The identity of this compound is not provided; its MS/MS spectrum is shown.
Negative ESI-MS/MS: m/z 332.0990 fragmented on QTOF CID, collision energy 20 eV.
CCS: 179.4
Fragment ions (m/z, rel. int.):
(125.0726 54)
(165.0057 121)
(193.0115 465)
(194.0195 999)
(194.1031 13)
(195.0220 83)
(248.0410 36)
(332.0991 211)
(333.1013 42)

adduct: [M-H]-
neutral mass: 333.1060
formula: C15H16FN5OS
rdbe: 10
groups: thioether, benzene ring, aryl fluoride
name: 3-({[5-(2-fluorophenyl)-4H-1,2,4-triazol-3-yl]sulfanyl}methyl)-5-(2-methylpropyl)-1,2,4-oxadiazole
smiles: C(Sc1nnc(-c2ccccc2F)[nH]1)c1noc(CC(C)C)n1
